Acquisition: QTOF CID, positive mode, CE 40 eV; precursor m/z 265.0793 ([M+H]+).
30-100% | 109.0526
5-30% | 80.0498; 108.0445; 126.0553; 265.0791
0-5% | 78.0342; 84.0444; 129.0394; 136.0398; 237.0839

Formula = C13H10F2N2O2
Smiles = Fc1cc(NC(=O)c2ccn(C)c(=O)c2)ccc1F
